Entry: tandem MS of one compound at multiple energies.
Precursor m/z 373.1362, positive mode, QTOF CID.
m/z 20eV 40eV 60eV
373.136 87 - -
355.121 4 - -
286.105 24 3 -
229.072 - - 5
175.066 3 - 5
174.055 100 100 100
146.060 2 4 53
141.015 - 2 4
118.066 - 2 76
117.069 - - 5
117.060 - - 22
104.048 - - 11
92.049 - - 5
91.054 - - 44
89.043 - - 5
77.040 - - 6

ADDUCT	[M+H]+
FRAGMENTS	286.105 C17H14F2NO+; 174.055 C10H8NO2+; 146.060 C9H8NO+; 118.066 C8H8N+; 104.048 C7H6N+; 91.054 C7H7+
FORMULA	C20H18F2N2O3
SMILES	O=C1CCc2cc(C(=O)N3CCOC(c4ccc(F)cc4F)C3)ccc2N1
NAME	6-[2-(2,4-difluorophenyl)morpholine-4-carbonyl]-1,2,3,4-tetrahydroquinolin-2-one
